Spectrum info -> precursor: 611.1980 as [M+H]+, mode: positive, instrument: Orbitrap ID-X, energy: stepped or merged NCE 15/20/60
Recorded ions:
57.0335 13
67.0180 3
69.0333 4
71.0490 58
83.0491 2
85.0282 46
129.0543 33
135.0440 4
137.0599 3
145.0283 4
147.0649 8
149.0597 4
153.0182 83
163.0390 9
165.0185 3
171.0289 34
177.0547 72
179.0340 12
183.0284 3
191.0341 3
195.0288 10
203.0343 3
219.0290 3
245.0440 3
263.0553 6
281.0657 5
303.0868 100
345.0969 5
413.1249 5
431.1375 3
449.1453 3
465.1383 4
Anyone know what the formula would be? C28H34O15
Major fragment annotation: 303.0868 C16H15O6+, 177.0547 C10H9O3+, 153.0182 C7H5O4+
What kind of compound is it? Flavonoids / Flavonoid glycosides
Which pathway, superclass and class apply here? Shikimates and Phenylpropanoids / Flavonoids / Flavanones
Functional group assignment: ketone; phenol; alcohol; methoxy; glycoside; benzene ring
Structure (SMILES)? COc1ccc(C2CC(=O)c3c(O)cc(OC4OC(COC5OC(C)C(O)C(O)C5O)C(O)C(O)C4O)cc3O2)cc1O
Putative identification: hesperidin
Source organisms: Citrus reticulata, Citrus deliciosa, Citrus unshiu, Citrus maxima and 54 more
